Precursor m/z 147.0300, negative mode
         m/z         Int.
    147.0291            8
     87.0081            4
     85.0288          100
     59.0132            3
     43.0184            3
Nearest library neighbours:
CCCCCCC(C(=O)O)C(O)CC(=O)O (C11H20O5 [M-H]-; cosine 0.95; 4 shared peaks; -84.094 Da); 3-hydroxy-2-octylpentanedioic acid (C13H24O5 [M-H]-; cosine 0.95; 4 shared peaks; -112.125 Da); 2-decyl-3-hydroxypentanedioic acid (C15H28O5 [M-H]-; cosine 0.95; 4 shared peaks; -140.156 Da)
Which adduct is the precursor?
[M-H]-
So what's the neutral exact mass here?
148.0372
Neutral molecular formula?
C5H8O5
Loss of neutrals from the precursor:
C2H4O2 (acetic acid) to 87.0081
Which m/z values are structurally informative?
59.0132 = acetate or sugar cross-ring ion
What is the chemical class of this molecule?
Organic acids and derivatives > Hydroxy acids and derivatives
Give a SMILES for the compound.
C(C(=O)O)C(O)CC(=O)O
So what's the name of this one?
3-HYDROXYGLUTARIC ACID
Best-documented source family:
Hominidae
MS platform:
Orbitrap ID-X
Collision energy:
20% (normalized)
